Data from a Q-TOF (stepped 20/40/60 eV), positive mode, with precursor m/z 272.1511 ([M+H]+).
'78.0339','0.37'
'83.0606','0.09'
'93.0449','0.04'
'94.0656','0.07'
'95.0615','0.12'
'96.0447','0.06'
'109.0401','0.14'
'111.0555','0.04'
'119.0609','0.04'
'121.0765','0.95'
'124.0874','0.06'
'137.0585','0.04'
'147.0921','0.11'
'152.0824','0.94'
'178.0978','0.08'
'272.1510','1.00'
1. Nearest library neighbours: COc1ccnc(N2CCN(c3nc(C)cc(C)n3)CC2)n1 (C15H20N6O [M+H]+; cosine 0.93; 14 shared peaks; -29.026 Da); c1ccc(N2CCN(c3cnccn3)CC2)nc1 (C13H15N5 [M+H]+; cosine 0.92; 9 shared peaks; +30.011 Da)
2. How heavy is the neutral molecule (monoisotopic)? 271.1433
3. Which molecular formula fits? C14H17N5O
4. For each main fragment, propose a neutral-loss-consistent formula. 152.0824 C7H10N3O+, 121.0765 C7H9N2+, 78.0339 C5H4N+
5. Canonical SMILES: COc1ccnc(N2CCN(c3ccccn3)CC2)n1
